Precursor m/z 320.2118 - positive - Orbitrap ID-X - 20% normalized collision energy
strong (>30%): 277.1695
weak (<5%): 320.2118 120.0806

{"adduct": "[M+H]+", "formula": "C21H25N3", "class": "N-alkylindoles", "smiles": "Cc1ccc2c(c1)c1c(n2CCc2ccc(C)nc2)CCN(C)C1", "name": "Dimebolin"}
